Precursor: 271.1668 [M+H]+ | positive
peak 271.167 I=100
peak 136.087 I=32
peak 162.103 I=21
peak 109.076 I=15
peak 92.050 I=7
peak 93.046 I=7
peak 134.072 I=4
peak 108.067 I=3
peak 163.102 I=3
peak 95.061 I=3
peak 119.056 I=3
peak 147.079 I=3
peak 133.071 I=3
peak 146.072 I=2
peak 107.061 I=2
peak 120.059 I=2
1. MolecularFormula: C14H18N6
2. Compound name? 4-methyl-6-[4-(3-methylpyrazin-2-yl)piperazin-1-yl]pyrimidine
3. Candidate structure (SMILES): Cc1cc(N2CCN(c3nccnc3C)CC2)ncn1
4. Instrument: Bruker timsTOF Pro 2
5. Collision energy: stepped 20/40/60 eV
6. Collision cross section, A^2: 167.4
